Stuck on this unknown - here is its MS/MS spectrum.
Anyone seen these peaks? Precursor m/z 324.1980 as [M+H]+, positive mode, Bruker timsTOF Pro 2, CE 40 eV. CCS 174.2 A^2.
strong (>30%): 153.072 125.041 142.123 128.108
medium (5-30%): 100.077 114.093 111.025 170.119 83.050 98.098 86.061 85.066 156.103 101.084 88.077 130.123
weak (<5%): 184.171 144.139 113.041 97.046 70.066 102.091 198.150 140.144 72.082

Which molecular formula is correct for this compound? C18H26FNO3. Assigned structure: CCC(Oc1ccccc1F)C(=O)N(C(C)C)C1CCOCC1. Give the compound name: 2-(2-fluorophenoxy)-N-(oxan-4-yl)-N-(propan-2-yl)butanamide.
